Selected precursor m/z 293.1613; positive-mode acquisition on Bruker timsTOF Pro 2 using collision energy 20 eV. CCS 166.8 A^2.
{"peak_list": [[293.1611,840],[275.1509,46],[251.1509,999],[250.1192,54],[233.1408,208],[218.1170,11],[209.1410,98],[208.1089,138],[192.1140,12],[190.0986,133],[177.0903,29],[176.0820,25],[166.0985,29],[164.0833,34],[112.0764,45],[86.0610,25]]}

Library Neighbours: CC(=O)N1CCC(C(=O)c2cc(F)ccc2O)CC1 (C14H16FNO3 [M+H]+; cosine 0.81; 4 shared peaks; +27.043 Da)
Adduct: [M+H]+
Neutral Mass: 292.1535
Candidate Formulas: C14H20N4O3 (+1.7 ppm), C9H21ClN8O (+4.6 ppm), C9H20F4N4O2 (+6.1 ppm); 14 CHNOPSFCl formulas within 10 ppm
Formula: C14H20N4O3
Fragments: 251.1509 C12H19N4O2+, 233.1408 C12H17N4O+, 208.1089 C10H14N3O2+
Groups: amide; methoxy; pyridine; piperazine
Smiles: COc1ccc(NC(C)=O)c(N2CCN(C(C)=O)CC2)n1
